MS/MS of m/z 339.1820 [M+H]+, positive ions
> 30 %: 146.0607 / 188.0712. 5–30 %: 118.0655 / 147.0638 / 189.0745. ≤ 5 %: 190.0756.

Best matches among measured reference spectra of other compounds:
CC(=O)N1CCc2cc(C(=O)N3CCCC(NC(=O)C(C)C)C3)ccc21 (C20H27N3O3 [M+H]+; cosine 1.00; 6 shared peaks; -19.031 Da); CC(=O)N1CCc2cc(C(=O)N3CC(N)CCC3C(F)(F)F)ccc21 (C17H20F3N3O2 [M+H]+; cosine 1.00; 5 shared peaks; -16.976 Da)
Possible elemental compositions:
C19H22N4O2 (+1.3 ppm), C17H27N2O3P (-3.6 ppm), C11H27ClN8S (-6.1 ppm), C17H21F3N4 (+8.6 ppm), C16H26N4O2S (-8.6 ppm); 39 CHNOPSFCl formulas within 10 ppm
Formula:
C19H22N4O2
What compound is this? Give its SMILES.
CC(=O)N1CCc2cc(C(=O)N3CCCC(n4cccn4)C3)ccc21
Instrument:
Bruker timsTOF Pro 2
Energy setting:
40 eV
CCS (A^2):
182.9
